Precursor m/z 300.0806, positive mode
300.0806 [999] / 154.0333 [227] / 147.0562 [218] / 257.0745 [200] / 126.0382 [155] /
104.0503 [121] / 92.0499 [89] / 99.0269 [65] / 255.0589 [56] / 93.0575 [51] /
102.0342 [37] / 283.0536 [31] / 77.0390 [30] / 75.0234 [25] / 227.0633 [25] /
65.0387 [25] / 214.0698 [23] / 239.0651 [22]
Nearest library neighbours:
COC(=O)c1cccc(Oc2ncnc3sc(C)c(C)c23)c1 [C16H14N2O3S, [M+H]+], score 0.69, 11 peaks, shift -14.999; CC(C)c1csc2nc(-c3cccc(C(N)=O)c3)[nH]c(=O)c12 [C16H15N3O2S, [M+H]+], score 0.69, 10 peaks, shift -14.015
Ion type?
[M+H]+
Mass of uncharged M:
299.0728
Formula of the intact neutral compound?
C15H13N3O2S
Which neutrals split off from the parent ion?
CHNO (isocyanic acid) to 257.0745
Putative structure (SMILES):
C(N)(=O)c1cccc(-c2nc3sc(C)c(C)c3c(=O)[nH]2)c1
Which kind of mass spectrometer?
Bruker timsTOF Pro 2
CE:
20/40/60 eV combined
CCS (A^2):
170.9
